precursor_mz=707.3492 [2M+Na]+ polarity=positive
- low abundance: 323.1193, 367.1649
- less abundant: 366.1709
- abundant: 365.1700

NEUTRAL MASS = 342.1804
FORMULA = C17H22N6O2
FRAGMENTS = 365.1700 C17H22N6NaO2+
INSTRUMENT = Bruker timsTOF Pro 2
COLLISION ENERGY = 40 eV
CCS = 272.2
